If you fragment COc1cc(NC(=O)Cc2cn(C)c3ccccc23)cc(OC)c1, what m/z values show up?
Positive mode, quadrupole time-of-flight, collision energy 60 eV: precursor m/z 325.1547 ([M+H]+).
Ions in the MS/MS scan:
m/z 77.0394 0.08 [C6H5+]; 91.0547 0.02 [C7H7+]; 96.0450 0.03; 103.0547 0.10 [C8H7+]; 111.0689 0.04 [C6H9NO+]; 115.0545 0.06 [C9H7+]; 117.0703 0.05; 127.0546 0.05 [C10H7+]; 128.0505 0.13 [C9H6N+]; 130.0653 0.02 [C9H8N+]; 142.0662 0.02 [C10H8N+]; 143.0737 0.24 [C10H9N+]; 144.0813 1.00 [C10H10N+].
